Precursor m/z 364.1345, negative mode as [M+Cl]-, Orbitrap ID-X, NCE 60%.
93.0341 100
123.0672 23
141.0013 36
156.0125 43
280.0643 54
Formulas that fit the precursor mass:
C17H20FN5O (-0.3 ppm), C20H19N5 (+3.2 ppm), C14H21F2N5O2 (-3.7 ppm), C16H24FNO5 (+3.8 ppm); 17 CHNOPSFCl formulas within 5 ppm
From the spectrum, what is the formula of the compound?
C17H20FN5O
Which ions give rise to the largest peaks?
123.0672 C5H7N4-, 93.0341 C6H5O-
Mass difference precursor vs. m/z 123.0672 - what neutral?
C12H13ClFNO
List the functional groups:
urea; benzene ring; aryl fluoride
Proposed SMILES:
O=C(NCC1(Cc2ccc(F)cc2)CC1)N1CCn2ncnc2C1
